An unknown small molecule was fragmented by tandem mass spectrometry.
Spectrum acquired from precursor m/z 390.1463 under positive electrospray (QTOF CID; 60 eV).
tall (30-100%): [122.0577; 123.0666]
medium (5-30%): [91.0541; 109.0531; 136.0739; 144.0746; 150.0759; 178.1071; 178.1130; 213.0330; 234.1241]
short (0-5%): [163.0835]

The [M+Na]+ assignment implies a neutral mass of 390.1463 - 22.9892 = 367.1571 Da.
Within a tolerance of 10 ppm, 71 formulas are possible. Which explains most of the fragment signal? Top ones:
C10H25N9O2S2 -0.5 ppm, 100%
C15H19F2N7O2 +0.7 ppm, 100%
C17H25N3O4S +1.4 ppm, 100%
C11H26N7O3PS +4.2 ppm, 100%
Tie-break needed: C17H25N3O4S = C10H25N9O2S2 on fragment coverage. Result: C17H25N3O4S (+1.4 ppm, RDBE 7).
Interpreting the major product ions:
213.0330 C8H9N2O3S+, loss of C9H16NNaO
163.0835 C7H12N2NaO+, loss of C10H13NO3S
136.0739 C6H11NNaO+, loss of C11H14N2O3S
122.0577 C5H9NNaO+, loss of C12H16N2O3S
109.0531 C6H7NO+, loss of C11H18N2NaO3S
Match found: C17H25N3O4S / CCNC(=O)C1CCCN(C(=O)CN(C)S(=O)(=O)c2ccccc2)C1
